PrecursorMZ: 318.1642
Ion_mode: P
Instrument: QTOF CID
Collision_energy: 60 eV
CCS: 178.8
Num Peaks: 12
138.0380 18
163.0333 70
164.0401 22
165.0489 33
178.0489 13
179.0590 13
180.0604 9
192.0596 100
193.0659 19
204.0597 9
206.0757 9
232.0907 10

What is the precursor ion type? [M+H]+. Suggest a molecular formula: C17H23N3OS. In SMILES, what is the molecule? Cc1sc2ncnc(N3CCC(C4CCOC4)CC3)c2c1C. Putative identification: 1-{5,6-dimethylthieno[2,3-d]pyrimidin-4-yl}-4-(oxolan-3-yl)piperidine.
